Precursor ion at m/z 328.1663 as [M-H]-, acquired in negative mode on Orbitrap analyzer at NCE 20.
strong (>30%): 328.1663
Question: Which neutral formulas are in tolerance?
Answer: C16H25F2N3S (-0.5 ppm), C18H23N3O3 (-1.1 ppm), C9H25FN7O3P (-1.4 ppm), C13H24ClN7O (+1.5 ppm), C11H29ClN5O2P (-3.5 ppm); 18 CHNOPSFCl formulas within 5 ppm
Question: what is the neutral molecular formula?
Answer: C18H23N3O3
Question: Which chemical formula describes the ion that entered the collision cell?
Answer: C18H22N3O3-
